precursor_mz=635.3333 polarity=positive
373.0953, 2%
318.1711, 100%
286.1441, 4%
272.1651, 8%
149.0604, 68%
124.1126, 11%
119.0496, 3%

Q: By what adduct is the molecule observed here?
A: [2M+H]+
Q: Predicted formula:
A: C18H23NO4
Q: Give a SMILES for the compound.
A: COCc1cccc(C(=O)N2C(C(=O)O)CC3CCCCC32)c1
Q: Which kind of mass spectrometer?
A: Bruker timsTOF Pro 2
Q: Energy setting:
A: stepped 20/40/60 eV
Q: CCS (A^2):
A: 249.2
